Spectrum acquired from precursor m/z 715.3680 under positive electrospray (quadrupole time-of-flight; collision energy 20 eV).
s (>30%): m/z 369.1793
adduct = [2M+Na]+
neutral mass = 346.1893
formula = C19H26N2O4
precursor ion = C38H52N4NaO8+
fragments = 369.1793 C19H26N2NaO4+
